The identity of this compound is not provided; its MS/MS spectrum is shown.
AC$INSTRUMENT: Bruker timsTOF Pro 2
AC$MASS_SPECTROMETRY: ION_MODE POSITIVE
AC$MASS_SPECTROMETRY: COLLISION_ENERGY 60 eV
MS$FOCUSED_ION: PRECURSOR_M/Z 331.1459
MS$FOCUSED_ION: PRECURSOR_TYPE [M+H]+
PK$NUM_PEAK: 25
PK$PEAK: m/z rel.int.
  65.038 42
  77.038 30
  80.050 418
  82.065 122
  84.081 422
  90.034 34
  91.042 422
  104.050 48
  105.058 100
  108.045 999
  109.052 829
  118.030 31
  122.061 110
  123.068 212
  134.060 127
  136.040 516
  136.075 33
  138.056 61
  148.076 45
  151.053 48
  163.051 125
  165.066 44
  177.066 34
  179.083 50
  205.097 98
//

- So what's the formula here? C18H19FN2O3
- Proposed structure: Cc1cc(=O)[nH]cc1C(=O)N1CCC(Oc2ccccc2F)CC1
